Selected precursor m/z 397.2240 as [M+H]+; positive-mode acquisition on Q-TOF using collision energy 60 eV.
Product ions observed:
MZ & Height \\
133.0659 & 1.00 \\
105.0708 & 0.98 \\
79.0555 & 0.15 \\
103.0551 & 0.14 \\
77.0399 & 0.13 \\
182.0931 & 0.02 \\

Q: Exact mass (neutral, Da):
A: 396.2161
Q: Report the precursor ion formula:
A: C22H29N4O3+
Q: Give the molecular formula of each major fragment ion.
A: 133.0659 C9H9O+, 105.0708 C8H9+, 103.0551 C8H7+, 77.0399 C6H5+
Q: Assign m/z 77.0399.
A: C6H5+
Q: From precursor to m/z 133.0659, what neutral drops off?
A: C13H20N4O2
Q: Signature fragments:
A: 77.0399 = phenyl
Q: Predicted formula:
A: C22H28N4O3
Q: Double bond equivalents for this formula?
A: 11
Q: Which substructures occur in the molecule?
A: amide, benzene ring, piperidine, morpholine
Q: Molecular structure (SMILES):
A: Cc1ccc(C(=O)N2CCCC(n3ncc(N4CCOCC4)cc3=O)C2)c(C)c1
